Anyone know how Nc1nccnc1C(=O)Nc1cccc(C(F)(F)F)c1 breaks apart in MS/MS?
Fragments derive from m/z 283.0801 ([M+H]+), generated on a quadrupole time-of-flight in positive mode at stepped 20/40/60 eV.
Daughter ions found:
67.029[3] / 94.040[86] / 122.036[49] / 265.071[10] / 283.082[100]
